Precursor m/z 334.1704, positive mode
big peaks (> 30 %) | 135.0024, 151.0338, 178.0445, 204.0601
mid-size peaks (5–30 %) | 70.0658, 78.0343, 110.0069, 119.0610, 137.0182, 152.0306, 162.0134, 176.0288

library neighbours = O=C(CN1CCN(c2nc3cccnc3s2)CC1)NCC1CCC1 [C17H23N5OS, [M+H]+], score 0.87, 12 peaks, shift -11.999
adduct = [M+H]+
candidate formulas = C16H23N5OS (+2.4 ppm), C15H25ClFN3O2 (+3.6 ppm), C15H22F3N3O2 (-9.9 ppm); 34 CHNOPSFCl formulas within 10 ppm
formula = C16H23N5OS
smiles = CC(C)NC(=O)C(C)N1CCN(c2nc3cccnc3s2)CC1
instrument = Bruker timsTOF Pro 2
collision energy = 60 eV
ccs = 186.5
